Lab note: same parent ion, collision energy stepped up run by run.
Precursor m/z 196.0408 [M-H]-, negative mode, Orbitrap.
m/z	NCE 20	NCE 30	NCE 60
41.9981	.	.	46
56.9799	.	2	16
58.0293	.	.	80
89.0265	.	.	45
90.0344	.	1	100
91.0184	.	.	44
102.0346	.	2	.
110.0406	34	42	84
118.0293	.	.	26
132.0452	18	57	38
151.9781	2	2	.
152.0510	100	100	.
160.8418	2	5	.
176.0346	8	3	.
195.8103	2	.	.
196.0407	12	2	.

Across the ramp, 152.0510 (C8H7FNO-) is the base peak at the low end and 90.0344 (C6H4N-) at the high end.
{"fragments": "152.0510 C8H7FNO-, 132.0452 C8H6NO-, 118.0293 C7H4NO-, 110.0406 C6H5FN-, 91.0184 C6H3O-, 90.0344 C6H4N-, 89.0265 C6H3N-, 58.0293 C2H4NO-", "formula": "C9H8FNO3", "smiles": "CC(=O)Nc1cc(C(=O)O)ccc1F", "name": "3-acetamido-4-fluorobenzoic acid"}
